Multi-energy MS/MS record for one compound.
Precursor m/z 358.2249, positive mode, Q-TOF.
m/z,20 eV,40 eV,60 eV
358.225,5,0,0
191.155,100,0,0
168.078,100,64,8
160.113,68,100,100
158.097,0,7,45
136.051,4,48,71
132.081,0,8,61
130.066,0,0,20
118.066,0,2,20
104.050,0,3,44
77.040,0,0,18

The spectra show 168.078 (C7H10N3O2+) as the strongest signal at low energy, with 160.113 (C11H14N+) taking its place at high energy.
1. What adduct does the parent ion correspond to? [M+H]+
2. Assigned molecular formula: C19H27N5O2
3. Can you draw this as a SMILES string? COCCn1ccc(NC(=O)N(C)C2CCCN(c3ccccc3)C2)n1
